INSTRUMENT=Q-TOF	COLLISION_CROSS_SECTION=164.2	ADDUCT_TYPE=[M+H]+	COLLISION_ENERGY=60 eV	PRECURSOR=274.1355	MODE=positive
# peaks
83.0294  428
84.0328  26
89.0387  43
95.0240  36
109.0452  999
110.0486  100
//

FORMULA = C15H16FN3O
SMILES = Fc1ccccc1CN(C(=O)c1cc[nH]n1)C1CCC1
